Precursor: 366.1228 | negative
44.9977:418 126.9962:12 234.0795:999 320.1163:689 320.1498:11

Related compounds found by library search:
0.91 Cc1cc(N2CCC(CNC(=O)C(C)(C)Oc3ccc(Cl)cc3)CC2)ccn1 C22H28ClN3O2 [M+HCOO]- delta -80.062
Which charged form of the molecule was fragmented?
[M+HCOO]-
Candidate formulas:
C16H20ClN3O2 (+0.6 ppm), C15H20N3O3P (+1.1 ppm), C12H21FN3O4P (-2.4 ppm), C14H19N5O2S (-4.2 ppm), C8H18F3N5O5 (-4.4 ppm); 22 CHNOPSFCl formulas within 5 ppm
Which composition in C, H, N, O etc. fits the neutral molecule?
C16H20ClN3O2
Give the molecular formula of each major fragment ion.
320.1163 C16H19ClN3O2-
Neutral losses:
CH2O2 (formic acid from the adduct) to 320.1163
Substructures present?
amide; benzene ring; imidazole; aryl chloride
Structure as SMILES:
CC(C)(Oc1ccc(Cl)cc1)C(=O)NCCCn1ccnc1
Instrument:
Orbitrap ID-X
CE:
NCE 15%
